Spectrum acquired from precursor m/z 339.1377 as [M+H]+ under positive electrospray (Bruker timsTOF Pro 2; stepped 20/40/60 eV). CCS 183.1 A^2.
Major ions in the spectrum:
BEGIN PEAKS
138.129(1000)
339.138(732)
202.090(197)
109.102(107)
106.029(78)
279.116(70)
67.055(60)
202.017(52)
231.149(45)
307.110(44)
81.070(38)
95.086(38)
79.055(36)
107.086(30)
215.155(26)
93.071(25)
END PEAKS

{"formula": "C16H22N2O4S", "smiles": "COC(=O)c1ccc(S(=O)(=O)N2CCC3(CCCCC3)C2)cn1"}
